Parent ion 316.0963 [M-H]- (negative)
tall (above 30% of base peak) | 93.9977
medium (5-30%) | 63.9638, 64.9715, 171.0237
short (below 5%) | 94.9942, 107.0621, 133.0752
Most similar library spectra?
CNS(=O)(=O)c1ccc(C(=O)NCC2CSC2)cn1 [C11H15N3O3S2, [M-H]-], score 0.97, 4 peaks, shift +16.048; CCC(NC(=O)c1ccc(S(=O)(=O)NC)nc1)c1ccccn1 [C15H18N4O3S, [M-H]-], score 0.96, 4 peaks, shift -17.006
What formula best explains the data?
C12H19N3O5S
Peak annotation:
171.0237 C6H7N2O2S-; 93.9977 CH4NO2S-; 64.9715 HO2S-; 63.9638 O2S-
Write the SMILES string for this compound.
CNS(=O)(=O)c1ccc(C(=O)NC(C)C(OC)OC)cn1
MS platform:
Bruker timsTOF Pro 2
Which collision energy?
40 eV
Collision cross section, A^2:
176.3
